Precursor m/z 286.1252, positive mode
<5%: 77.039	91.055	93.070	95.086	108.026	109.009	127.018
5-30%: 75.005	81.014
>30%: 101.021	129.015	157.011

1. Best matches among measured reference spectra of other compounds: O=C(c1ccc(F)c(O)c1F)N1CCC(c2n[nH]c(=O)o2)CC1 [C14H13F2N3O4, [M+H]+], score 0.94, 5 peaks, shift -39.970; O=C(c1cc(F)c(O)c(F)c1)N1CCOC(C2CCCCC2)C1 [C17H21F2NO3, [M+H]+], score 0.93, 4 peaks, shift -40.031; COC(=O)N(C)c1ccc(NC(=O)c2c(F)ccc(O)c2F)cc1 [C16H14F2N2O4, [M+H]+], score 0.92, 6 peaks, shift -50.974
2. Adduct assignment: [M+H]+
3. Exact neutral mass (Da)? 285.1176
4. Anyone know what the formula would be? C14H17F2NO3
5. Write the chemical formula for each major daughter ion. 157.011 C7H3F2O2+, 129.015 C6H3F2O+, 101.021 C5H3F2+
6. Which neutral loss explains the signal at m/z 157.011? C7H15NO
7. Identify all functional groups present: amide; phenol; benzene ring; aryl fluoride
8. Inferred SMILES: c1cc(F)c(C(=O)NCCC2CCCCO2)c(F)c1O
9. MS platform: Bruker timsTOF Pro 2
10. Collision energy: 60 eV
11. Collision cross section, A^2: 160.3
